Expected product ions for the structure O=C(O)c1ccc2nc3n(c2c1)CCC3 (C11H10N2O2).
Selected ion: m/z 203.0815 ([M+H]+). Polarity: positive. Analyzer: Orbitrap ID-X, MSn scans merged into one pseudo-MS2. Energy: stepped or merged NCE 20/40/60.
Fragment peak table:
strong (>30%): 203.081 [C11H11N2O2+]
medium (5-30%): 159.092 [C10H11N2+] 131.060 [C8H7N2+] 157.076 [C10H9N2+] 175.050 [C9H7N2O2+] 65.038 92.049 95.049
